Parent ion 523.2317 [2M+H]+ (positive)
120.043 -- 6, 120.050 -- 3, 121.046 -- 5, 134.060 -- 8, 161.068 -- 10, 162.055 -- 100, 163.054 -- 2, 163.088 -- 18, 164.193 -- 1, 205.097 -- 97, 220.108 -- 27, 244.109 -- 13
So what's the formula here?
C13H15N3O3
Structure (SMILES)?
CC(=O)Nc1cccc(C(=O)N2CCNC(=O)C2)c1
Instrument:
Bruker timsTOF Pro 2
Energy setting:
60 eV
Collision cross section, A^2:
211.8
